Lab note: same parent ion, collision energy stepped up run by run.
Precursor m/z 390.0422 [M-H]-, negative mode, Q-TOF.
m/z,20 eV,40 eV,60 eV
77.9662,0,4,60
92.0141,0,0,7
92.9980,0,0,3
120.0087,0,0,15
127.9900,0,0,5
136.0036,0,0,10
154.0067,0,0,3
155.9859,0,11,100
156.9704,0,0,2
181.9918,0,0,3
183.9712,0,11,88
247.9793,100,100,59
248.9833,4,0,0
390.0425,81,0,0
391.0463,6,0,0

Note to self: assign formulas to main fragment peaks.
247.9793 C8H7ClNO4S-, 183.9712 C6H2NO4S-, 77.9662 NO2S-
Formula:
C15H18ClNO7S
Any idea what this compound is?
4-[(7-chloro-2,3-dihydro-1,4-benzodioxine-6-sulfonamido)methyl]oxane-4-carboxylic acid
Inferred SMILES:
O=C(O)C1(CNS(=O)(=O)c2cc3c(cc2Cl)OCCO3)CCOCC1
